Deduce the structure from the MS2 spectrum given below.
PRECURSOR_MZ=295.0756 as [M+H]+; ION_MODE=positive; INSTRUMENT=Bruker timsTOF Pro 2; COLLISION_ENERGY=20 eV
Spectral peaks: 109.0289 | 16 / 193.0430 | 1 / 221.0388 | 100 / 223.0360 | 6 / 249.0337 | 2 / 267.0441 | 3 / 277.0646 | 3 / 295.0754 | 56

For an [M+H]+ ion, the uncharged species has mass 295.0756 - 1.0073 = 294.0683 Da.
Of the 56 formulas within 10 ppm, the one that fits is C13H14N2O4S (+3.0 ppm, RDBE 8).
Diagnostic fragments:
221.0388 C10H9N2O2S+, loss of C3H6O2 (methyl acetate or propionic acid)
109.0289 C6H5O2+, loss of C7H10N2O2S
Taken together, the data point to CCOC(=O)Cc1csc(NC(=O)c2occc2C)n1 (C13H14N2O4S).
